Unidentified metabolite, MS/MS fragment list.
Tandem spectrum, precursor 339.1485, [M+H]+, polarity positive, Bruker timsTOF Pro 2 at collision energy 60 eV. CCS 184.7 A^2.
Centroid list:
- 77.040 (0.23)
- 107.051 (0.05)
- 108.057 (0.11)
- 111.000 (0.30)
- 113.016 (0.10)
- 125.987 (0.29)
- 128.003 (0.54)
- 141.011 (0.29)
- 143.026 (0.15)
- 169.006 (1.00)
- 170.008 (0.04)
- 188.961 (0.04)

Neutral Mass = 338.1397
Precursor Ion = C17H24ClN2O3+
Formula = C17H23ClN2O3
Rdbe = 7
Groups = amide; alcohol; methoxy; tertiary amine; benzene ring; pyrrolidine; aryl chloride
Smiles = COc1cc(C(=O)NC2CCCC2N2CCC(O)C2)ccc1Cl
